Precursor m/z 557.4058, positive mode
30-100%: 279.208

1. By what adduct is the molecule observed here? [2M+H]+
2. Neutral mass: 278.1994
3. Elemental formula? C16H26N2O2
4. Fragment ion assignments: 279.208 C16H27N2O2+
5. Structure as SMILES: C=C(C)CN(CC)C(=O)C1CC(=O)N(C2CCCC2)C1
6. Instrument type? Bruker timsTOF Pro 2
7. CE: 20 eV
8. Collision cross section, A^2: 244.0
